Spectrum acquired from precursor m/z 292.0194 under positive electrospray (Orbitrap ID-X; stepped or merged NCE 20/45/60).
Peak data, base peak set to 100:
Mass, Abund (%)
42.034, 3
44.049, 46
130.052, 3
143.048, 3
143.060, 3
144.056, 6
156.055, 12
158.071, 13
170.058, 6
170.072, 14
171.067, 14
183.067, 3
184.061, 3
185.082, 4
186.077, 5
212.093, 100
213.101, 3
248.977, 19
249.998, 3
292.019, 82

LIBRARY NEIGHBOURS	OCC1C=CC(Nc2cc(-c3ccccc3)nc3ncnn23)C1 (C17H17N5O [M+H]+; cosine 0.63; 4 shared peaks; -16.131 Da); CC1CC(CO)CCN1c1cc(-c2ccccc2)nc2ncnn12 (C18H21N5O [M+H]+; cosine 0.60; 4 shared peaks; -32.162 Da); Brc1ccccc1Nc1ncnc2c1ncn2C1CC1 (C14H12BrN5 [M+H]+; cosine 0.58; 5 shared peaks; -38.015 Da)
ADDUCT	[M+H]+
FORMULA	C11H10BrN5
NEUTRAL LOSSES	BrH (hydrogen bromide) to 212.093
CLASS	Diazanaphthalenes / Benzodiazines
SMILES	c12nccnc1ccc(NC1=NCCN1)c2Br
NAME	brimonidine
